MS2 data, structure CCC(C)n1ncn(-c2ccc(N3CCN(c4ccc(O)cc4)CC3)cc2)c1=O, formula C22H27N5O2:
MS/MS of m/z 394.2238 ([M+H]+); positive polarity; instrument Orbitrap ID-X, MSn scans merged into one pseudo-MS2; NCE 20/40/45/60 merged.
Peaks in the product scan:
394.223 100 C22H28N5O2+
338.161 25 C18H20N5O2+
259.155 5 C14H19N4O+
203.093 48 C10H11N4O+
162.091 28 C10H12NO+
146.060 4 C9H8NO+
136.076 72 C8H10NO+
134.060 10 C8H8NO+
119.073 21 C8H9N+
118.065 22 C8H8N+
108.044 8 C6H6NO+
94.041 11 C6H6O+
91.054 13
81.033 6
66.046 3 C5H6+
65.038 15 C5H5+
